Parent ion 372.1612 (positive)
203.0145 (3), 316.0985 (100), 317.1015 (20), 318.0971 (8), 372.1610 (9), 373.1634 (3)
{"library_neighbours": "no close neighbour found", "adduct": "[M+Na]+", "neutral_mass": "349.1712", "candidate_formulas": "C13H26F3NO6 (+2.2 ppm), C19H27NO3S (+2.3 ppm), C17H29F2NS2 (+3.0 ppm); 38 CHNOPSFCl formulas within 10 ppm", "formula": "C19H27NO3S", "fragments": "316.0985 C15H19NNaO3S+; 203.0145 C9H8NaO2S+", "name": "tert-butyl (2R)-2-[(2,3-dihydro-1-benzothiophen-2-yl)formamido]-4-methylpentanoate", "smiles": "CC(C)CC(NC(=O)C1Cc2ccccc2S1)C(=O)OC(C)(C)C", "instrument": "Bruker timsTOF Pro 2", "collision_energy": "20 eV", "ccs": "191.6"}
